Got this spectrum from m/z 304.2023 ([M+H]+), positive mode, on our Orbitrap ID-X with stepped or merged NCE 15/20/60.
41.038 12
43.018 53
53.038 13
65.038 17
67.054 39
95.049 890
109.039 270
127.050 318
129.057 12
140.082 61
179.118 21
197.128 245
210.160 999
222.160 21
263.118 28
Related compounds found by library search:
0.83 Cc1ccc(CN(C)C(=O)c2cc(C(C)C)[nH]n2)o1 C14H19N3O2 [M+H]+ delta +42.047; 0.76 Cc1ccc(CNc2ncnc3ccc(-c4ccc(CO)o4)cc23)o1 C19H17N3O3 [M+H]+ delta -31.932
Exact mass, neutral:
303.1947
Which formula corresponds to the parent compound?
C17H25N3O2
Deduce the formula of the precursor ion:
C17H26N3O2+
Main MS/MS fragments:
210.160 C11H20N3O+, 140.082 C6H10N3O+, 109.039 C5H5N2O+, 95.049 C6H7O+, 43.018 C2H3O+
Loss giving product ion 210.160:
C6H6O
SMILES:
CCC(CC)n1nc(C(=O)N(C)Cc2ccc(C)o2)cc1C
